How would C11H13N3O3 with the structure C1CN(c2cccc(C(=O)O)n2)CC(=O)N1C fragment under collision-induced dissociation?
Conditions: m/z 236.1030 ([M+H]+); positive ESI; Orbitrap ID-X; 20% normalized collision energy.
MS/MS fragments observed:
INTENSE (30-100%): 162.1027,236.1031,190.0977 | MODERATE (5-30%): 208.1083,165.0661,179.0817
